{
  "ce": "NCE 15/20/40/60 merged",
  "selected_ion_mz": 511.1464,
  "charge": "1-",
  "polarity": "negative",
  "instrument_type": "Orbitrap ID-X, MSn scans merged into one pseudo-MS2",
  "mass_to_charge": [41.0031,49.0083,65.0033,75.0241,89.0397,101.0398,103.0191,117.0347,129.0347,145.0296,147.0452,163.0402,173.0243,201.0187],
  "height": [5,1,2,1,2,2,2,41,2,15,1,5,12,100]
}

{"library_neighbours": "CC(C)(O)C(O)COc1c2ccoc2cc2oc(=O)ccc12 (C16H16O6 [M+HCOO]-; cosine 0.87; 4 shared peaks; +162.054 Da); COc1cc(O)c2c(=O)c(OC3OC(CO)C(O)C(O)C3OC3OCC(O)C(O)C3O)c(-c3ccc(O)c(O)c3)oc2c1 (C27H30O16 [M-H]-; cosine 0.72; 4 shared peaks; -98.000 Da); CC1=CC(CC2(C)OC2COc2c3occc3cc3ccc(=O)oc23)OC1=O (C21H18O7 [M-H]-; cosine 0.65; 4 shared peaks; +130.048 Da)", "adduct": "[M+HCOO]-", "formula": "C22H26O11", "fragments": "201.0187 C11H5O4-, 173.0243 C10H5O3-, 41.0031 C2HO-", "class": "Furanocoumarins", "smiles": "C(Oc1c2ccoc2cc2oc(=O)ccc12)C(O)C(C)(C)OC1OC(CO)C(O)C(O)C1O", "reported_from": "Prangos pabularia"}
